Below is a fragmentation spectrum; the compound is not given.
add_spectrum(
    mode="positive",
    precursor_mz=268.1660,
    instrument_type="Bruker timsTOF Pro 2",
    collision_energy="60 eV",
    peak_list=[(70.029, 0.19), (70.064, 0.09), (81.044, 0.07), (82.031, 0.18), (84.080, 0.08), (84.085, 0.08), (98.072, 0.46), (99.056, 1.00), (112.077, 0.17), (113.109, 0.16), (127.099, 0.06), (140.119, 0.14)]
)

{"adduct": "[M+H]+", "formula": "C13H21N3O3", "smiles": "CC(C)N1CCC(n2nc(C(C)(C)C)oc2=O)C1=O"}
